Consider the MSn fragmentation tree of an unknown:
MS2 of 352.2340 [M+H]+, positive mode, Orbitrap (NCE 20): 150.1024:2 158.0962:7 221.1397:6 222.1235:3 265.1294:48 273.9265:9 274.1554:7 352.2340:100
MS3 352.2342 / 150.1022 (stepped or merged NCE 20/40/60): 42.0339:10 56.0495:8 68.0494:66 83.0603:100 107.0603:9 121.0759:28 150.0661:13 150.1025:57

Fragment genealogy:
C17H30N5O3+, minus C9H18N2O3 gives C8H12N3+
1. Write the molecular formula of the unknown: C17H29N5O3
2. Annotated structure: COCC(=O)NC1CN(C(=O)N(C)CC(C)C)CC1c1nccn1C
